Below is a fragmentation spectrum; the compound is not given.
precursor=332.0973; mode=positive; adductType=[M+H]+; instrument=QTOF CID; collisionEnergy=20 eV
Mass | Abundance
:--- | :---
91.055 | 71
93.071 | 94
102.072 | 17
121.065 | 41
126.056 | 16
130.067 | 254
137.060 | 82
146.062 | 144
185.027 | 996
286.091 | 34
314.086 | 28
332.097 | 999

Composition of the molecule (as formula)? C14H18FNO5S
Enter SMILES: C(F)(C(=O)O)C1CCN(S(=O)(=O)c2cc(C)ccc2OC)C1
